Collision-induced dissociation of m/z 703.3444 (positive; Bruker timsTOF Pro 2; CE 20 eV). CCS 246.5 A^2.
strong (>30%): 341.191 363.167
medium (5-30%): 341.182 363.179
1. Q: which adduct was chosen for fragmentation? [2M+Na]+
2. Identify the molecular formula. C20H24N2O3
